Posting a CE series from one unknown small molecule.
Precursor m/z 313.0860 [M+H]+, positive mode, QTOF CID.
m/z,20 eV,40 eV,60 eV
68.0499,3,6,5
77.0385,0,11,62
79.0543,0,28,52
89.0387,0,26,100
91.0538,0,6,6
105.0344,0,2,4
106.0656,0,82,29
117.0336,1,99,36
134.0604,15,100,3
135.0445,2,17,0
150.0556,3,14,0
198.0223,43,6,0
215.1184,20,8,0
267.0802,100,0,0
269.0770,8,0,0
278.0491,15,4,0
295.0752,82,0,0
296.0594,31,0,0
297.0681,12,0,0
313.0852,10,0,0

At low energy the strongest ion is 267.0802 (C12H15N2O3S+), but at high energy 89.0387 (C7H5+) outgrows it.
{"formula": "C13H16N2O5S", "smiles": "Cc1ccc(S(=O)(=O)N2CCC(C(=O)O)C2)cc1C(N)=O"}
